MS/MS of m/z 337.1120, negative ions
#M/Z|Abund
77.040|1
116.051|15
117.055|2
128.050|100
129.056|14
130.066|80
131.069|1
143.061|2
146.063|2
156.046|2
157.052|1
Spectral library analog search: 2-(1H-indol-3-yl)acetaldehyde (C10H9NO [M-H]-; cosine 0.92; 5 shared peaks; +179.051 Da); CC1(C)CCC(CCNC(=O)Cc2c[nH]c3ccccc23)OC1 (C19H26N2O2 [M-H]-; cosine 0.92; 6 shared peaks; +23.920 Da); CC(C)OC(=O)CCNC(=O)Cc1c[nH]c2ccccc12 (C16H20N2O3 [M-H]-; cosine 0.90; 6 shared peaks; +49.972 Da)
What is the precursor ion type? [M-H]-
Possible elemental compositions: C14H24Cl2F4 (+0.5 ppm), C14H23FO6S (-2.0 ppm), C20H19ClN2O (+2.0 ppm); 72 CHNOPSFCl formulas within 10 ppm
Determine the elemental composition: C20H19ClN2O
Identify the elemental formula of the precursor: C20H18ClN2O-
Fragment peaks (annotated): 130.066 C9H8N-, 128.050 C9H6N-, 116.051 C8H6N-
Does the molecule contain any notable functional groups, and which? amide, benzene ring, indole, aryl chloride
Structure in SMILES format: O=C(Cc1c[nH]c2ccccc12)NCC1(c2cccc(Cl)c2)CC1
Instrument: Bruker timsTOF Pro 2
Which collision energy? 60 eV
Collision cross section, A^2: 177.7
